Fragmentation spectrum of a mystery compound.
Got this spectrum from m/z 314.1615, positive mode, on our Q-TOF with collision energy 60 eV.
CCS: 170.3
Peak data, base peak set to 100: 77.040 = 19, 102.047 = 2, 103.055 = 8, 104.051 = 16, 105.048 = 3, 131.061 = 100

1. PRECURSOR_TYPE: [M+H]+
2. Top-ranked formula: C16H19N5O2
3. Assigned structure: c1ccc(CNCC2CCC(c3nc(C)no3)O2)c2[nH]ncc12
